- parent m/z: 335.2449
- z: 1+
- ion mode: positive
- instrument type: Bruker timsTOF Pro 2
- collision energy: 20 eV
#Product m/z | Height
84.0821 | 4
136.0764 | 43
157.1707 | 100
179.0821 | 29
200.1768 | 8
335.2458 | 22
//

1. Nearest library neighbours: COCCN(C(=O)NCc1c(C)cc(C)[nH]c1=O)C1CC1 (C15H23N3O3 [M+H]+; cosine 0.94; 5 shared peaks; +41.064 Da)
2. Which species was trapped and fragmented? [M+H]+
3. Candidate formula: C18H30N4O2
4. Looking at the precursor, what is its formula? C18H31N4O2+
5. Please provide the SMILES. CCN(CC)C1CCN(C(=O)NCc2c(C)cc(C)[nH]c2=O)CC1
6. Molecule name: 4-(diethylamino)-N-[(4,6-dimethyl-2-oxo-1,2-dihydropyridin-3-yl)methyl]piperidine-1-carboxamide
